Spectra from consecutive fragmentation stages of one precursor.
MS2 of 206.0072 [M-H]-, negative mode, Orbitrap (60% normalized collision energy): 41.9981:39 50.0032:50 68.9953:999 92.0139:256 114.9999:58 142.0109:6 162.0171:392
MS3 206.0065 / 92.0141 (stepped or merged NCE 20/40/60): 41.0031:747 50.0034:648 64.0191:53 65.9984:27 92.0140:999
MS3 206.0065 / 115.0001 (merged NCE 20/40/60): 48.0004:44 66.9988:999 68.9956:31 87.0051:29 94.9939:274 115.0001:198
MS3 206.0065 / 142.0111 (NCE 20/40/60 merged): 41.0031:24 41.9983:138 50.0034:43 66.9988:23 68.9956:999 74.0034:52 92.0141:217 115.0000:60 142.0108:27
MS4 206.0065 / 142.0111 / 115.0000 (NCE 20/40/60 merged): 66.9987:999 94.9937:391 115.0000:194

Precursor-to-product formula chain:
C7H3F3NO3-, minus C2HF3O2 gives C5H2NO-
C7H3F3NO3-, minus CHFO2 gives C6H2F2NO-, minus CHN gives C5HF2O-
1. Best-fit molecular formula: C7H4F3NO3
2. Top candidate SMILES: O=C(O)c1ccc(C(F)(F)F)[nH]c1=O
